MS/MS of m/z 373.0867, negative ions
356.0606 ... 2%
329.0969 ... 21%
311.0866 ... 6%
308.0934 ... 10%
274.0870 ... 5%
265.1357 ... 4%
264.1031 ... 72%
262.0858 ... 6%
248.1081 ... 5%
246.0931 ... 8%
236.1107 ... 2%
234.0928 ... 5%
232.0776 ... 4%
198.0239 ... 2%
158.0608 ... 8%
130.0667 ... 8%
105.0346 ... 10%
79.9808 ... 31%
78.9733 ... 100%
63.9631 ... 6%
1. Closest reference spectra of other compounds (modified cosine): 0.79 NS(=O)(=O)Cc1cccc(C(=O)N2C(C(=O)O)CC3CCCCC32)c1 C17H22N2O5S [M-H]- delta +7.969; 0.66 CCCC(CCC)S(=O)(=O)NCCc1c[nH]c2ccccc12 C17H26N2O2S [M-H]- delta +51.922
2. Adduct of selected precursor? [M-H]-
3. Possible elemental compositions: C18H18N2O5S (+0.9 ppm), C20H15N4O2P (+1.9 ppm), C16H15FN6O2S (-5.7 ppm), C13H16F2N6O3S (-8.8 ppm), C14H19F4O5P (+9.0 ppm); 148 CHNOPSFCl formulas within 10 ppm
4. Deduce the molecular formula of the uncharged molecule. C18H18N2O5S
5. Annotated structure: NS(=O)(=O)Cc1cccc(C(=O)N2Cc3ccccc3CC2C(=O)O)c1
6. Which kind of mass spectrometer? Bruker timsTOF Pro 2
7. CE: 40 eV
8. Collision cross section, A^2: 182.7
